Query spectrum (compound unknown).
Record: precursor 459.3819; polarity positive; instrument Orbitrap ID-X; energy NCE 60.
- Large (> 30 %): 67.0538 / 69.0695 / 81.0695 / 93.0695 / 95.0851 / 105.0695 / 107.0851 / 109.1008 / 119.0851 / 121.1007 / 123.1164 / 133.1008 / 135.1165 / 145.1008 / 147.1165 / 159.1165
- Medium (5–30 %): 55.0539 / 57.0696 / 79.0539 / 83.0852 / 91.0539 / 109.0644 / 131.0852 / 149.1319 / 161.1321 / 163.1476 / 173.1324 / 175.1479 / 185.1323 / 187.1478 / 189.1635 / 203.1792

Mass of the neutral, [M+H-H2O]+ basis: 459.3819 + 17.0033 = 476.3852 Da
13 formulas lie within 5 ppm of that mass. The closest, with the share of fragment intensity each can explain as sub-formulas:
C23H49FN6O3 +0.4 ppm, 61%
C28H51F3O2 +2.3 ppm, 61%
C26H48N6O2 +2.8 ppm, 100%
C30H52O4 -2.9 ppm, 100%
C31H50F2O +4.7 ppm, 99%
Result: C30H52O4 (-2.9 ppm, RDBE 5). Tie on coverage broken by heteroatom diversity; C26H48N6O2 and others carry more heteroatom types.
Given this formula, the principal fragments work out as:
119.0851 C9H11+, loss of C21H40O3
109.1008 C8H13+, loss of C22H38O3
107.0851 C8H11+, loss of C22H40O3
95.0851 C7H11+, loss of C23H40O3
81.0695 C6H9+, loss of C24H42O3
Classify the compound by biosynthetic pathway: Terpenoids > Triterpenoids
Annotated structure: Protopanaxatriol (C30H52O4), CC(C)=CCCC(C)(O)C1CCC2(C)C1C(O)CC1C3(C)CCC(O)C(C)(C)C3C(O)CC12C
